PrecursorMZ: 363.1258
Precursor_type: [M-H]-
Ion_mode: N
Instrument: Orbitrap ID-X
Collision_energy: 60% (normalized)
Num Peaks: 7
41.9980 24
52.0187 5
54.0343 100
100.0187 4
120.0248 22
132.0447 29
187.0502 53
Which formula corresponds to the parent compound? C20H17FN4O2
Structural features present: amide; lactam; benzene ring; pyrazole; aryl fluoride
Report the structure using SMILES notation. Cn1nc(-c2ccc(F)cc2)cc1C(=O)Nc1ccc2c(c1)C(=O)NCC2
